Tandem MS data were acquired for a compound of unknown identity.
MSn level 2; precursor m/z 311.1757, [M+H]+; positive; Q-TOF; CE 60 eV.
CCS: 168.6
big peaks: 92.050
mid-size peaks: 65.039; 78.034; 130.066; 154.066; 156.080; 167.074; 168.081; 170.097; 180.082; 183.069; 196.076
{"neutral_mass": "310.1681", "precursor_ion": "C19H23N2O2+", "fragments": "183.069 C12H9NO+; 154.066 C11H8N+; 92.050 C6H6N+", "formula": "C19H22N2O2", "rdbe": "10", "groups": "alcohol; tertiary amine; benzene ring; pyridine; piperidine; pyrrolidine", "smiles": "OCC1C2CN(Cc3ccccc3OCc3ccccn3)CC12"}
